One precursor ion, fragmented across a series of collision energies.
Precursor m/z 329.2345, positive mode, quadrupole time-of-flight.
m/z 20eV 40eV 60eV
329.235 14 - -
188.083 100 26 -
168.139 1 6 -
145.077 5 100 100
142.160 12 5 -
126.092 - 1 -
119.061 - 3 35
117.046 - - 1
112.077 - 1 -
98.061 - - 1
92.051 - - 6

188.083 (C10H10N3O+) dominates at low energy and 145.077 (C9H9N2+) at high energy.
Name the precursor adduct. [M+H]+
What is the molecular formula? C19H28N4O
Predicted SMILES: c1(CNC(=O)N2CCCC2CC(C)(C)C)cn2cc(C)ccc2n1
